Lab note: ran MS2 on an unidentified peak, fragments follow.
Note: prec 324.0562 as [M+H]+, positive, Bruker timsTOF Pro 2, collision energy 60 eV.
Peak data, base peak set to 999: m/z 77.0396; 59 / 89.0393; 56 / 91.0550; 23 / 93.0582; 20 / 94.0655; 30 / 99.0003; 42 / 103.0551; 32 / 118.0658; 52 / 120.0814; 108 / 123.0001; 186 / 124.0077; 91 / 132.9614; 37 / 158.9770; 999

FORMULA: C16H15Cl2NO2
SMILES: O=C(Cc1c(Cl)cccc1Cl)N(CCO)c1ccccc1
